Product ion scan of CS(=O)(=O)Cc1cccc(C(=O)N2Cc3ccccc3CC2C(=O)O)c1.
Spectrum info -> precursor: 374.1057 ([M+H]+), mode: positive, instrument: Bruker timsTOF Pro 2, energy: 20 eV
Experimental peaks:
130.0642 257 "C9H8N+", 132.0825 999, 197.0228 767, 199.0532 72
CCS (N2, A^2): 193.7
